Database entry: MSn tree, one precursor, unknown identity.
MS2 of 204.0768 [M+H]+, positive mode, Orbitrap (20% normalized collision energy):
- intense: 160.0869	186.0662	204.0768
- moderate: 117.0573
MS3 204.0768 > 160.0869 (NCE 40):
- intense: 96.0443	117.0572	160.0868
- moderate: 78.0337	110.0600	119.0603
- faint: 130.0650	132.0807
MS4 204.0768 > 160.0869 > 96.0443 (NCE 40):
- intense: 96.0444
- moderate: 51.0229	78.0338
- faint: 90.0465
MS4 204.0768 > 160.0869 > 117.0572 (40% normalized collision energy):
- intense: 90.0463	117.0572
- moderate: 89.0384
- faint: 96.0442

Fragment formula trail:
C10H10N3O2+ -(CO2)-> C9H10N3+ -(CH3N2)-> C8H7N+
formula: C10H9N3O2
smiles: Cc1cc(C(=O)O)nn1-c1ccccn1
